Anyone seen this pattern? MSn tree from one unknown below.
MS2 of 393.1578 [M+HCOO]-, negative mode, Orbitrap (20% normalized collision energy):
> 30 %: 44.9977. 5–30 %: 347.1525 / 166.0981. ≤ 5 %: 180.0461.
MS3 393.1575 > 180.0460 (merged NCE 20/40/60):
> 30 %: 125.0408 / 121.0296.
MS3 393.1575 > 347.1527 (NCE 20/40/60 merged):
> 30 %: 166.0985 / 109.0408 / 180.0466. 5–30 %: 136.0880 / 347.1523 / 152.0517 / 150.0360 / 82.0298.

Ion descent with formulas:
C18H22FN4O5- -(CH2O2)-> C17H20FN4O3-
Formula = C17H21FN4O3
Smiles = Cn1cc(C2CN(C(=O)NCc3ccc(CO)c(F)c3)CCO2)cn1
